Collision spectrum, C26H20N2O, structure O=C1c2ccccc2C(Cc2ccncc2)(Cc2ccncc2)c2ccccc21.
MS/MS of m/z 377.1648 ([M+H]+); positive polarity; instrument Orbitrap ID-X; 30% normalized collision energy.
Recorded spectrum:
Product m/z = 93.0570 284.1076 285.1154
Rel. Int. = 100 5 19
ann = [C6H7N+] [C20H14NO+] [C20H15NO+]
